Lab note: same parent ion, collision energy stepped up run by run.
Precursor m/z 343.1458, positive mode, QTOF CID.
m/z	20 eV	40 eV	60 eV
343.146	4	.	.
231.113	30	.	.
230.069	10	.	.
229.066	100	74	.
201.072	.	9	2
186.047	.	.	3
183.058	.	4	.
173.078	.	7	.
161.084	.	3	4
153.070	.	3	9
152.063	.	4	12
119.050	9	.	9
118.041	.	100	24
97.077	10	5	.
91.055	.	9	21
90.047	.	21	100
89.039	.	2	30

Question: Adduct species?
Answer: [M+H]+
Question: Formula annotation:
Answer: C19H19FN2O3
Question: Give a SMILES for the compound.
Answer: O=C1CCN(C(=O)c2cccc(COc3cccc(F)c3)c2)CCN1
